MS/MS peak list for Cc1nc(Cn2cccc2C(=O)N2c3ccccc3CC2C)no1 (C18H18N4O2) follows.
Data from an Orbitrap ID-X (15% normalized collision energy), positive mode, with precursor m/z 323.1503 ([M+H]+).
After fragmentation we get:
s over 30% at m/z 190.0609 [C9H8N3O2+].
m 5 to 30% at m/z 134.0962 [C9H12N+]	323.1501 [C18H19N4O2+]	160.0755 [C10H10NO+].
w up to 5% at m/z 162.0660 [C8H8N3O+].
